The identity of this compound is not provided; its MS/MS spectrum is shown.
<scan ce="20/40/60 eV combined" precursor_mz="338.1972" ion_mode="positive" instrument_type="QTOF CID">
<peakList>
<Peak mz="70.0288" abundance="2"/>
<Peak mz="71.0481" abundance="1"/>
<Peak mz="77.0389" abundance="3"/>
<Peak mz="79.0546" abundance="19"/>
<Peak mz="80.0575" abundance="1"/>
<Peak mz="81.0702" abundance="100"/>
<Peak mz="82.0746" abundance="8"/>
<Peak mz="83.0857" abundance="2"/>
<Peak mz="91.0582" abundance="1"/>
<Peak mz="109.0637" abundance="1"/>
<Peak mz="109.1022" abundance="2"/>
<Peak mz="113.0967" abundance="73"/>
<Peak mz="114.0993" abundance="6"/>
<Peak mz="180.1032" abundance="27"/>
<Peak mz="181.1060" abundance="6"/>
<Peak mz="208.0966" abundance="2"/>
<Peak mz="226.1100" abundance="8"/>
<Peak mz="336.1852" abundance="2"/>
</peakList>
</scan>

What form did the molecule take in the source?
[M+H]+
Molecular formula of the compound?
C18H27NO5
Output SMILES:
COC1CCCC(OC(=O)C(C)N2C(=O)C3CCCCC3C2=O)C1
Name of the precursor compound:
3-methoxycyclohexyl 2-(1,3-dioxo-octahydro-1H-isoindol-2-yl)propanoate
